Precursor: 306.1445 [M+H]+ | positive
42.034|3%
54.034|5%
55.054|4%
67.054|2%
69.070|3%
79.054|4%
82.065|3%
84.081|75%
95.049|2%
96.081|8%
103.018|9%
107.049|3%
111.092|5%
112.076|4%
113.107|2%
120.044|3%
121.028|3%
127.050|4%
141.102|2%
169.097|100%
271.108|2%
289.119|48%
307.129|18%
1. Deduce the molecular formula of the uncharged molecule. C15H19N3O4
2. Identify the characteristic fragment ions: 84.081 = tetrahydropyridinium (piperidine type)
3. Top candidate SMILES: CC1CCNC(=O)C1NC(=O)COc1ccc(C(N)=O)cc1
4. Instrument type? Orbitrap ID-X, MSn scans merged into one pseudo-MS2
5. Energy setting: stepped or merged NCE 15/20/40/60
